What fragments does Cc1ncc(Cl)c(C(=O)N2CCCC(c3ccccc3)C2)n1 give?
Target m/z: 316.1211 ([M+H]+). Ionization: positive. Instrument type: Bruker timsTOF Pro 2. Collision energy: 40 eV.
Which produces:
strong (>30%): 91.0545 [C7H7+] 127.0063 [C5H4ClN2+]
medium (5-30%): 99.9952 117.0703 [C9H9+] 129.0216 [C5H6ClN2+] 130.0775 [C10H10+] 145.1019 [C11H13+] 155.0011 [C6H4ClN2O+] 184.0277 [C7H7ClN3O+]
Ion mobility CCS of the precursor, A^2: 164.3
